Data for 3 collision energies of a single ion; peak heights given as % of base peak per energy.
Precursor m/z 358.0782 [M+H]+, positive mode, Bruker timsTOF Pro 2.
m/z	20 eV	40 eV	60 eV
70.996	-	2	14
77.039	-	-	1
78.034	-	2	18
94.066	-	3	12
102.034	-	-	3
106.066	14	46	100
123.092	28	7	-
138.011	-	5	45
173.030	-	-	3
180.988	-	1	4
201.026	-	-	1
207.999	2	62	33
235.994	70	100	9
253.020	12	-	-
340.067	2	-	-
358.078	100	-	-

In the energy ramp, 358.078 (C18H17ClN3OS+) starts as the base peak and 106.066 (C7H8N+) ends as it.
- Major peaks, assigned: 253.020 C11H10ClN2OS+; 235.994 C11H7ClNOS+; 207.999 C10H7ClNS+; 123.092 C7H11N2+; 106.066 C7H8N+; 94.066 C6H8N+; 78.034 C5H4N+
- Determine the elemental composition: C18H16ClN3OS
- Translate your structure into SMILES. O=C(Cc1csc(-c2ccccc2Cl)n1)NCCc1ccccn1
